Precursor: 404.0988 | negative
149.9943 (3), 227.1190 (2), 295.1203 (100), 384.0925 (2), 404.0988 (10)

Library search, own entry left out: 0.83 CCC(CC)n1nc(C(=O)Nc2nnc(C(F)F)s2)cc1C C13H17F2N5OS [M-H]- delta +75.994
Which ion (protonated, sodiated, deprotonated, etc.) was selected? [M-H]-
Neutral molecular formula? C18H17F2N5O2S
Deduce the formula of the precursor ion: C18H16F2N5O2S-
Which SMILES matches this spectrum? c1cccc(Cn2cc(C3OCCC3C(=O)Nc3nnc(C(F)F)s3)cn2)c1
Instrument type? Bruker timsTOF Pro 2
Which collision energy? 40 eV
Collision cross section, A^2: 191.9
